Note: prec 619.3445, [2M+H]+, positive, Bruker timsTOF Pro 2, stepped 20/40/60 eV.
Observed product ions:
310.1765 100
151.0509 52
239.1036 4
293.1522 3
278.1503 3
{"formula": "C15H23N3O4", "smiles": "COCC1CN(C(=O)c2cc(C(N)=O)cn2C)CC(C)(C)O1"}
